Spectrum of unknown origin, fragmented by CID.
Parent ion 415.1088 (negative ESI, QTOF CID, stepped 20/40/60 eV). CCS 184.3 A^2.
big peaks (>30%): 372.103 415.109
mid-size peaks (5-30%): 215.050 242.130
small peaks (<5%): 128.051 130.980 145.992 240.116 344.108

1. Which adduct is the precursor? [M-H]-
2. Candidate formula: C19H20N4O5S
3. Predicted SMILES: NC(=O)c1ccc(S(=O)(=O)N2CCN(C(=O)Cc3c[nH]c4ccccc34)CC2)o1
4. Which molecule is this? 5-({4-[2-(1H-indol-3-yl)acetyl]piperazin-1-yl}sulfonyl)furan-2-carboxamide
